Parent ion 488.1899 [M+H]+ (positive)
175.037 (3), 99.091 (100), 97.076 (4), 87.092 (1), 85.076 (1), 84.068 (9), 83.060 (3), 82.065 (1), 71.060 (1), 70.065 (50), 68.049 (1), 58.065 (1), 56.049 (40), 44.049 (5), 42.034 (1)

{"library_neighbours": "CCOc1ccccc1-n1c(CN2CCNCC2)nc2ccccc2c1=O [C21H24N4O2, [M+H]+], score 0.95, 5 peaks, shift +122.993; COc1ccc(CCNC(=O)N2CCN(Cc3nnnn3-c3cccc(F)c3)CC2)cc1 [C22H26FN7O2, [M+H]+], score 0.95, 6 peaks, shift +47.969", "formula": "C24H24F3N5O3", "precursor_ion": "C24H25F3N5O3+", "fragments": "99.091 C5H11N2+, 97.076 C5H9N2+, 84.068 C4H8N2+, 83.060 C4H7N2+, 70.065 C4H8N+, 56.049 C3H6N+, 44.049 C2H6N+", "rdbe": "14", "smiles": "Cc1cc(-c2nc(CN3CCNCC3)no2)cc2c1C(=O)N(Cc1ccc(OC(F)(F)F)cc1)C2", "instrument": "Orbitrap ID-X", "collision_energy": "60% (normalized)"}
